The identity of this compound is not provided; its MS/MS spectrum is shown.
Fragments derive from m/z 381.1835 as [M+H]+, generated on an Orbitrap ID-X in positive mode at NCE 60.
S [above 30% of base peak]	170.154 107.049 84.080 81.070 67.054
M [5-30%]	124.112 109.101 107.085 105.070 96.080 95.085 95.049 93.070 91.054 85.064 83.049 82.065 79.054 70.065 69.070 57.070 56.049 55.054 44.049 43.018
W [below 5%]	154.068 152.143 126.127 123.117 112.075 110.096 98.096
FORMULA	C19H28N2O4S
SMILES	CS(=O)(=O)c1ccc(CNC(=O)N2CCC(C3CCOCC3)CC2)cc1
